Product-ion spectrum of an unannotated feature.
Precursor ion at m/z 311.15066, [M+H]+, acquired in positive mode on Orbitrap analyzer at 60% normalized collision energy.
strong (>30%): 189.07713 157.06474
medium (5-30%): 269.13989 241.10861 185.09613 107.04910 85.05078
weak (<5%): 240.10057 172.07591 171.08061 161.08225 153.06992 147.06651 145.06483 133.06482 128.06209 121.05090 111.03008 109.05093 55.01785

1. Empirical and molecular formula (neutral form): C17H18N4O2
2. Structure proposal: CCOc1ccc(C2C3=C(CCCC3=O)Nc3ncnn32)cc1
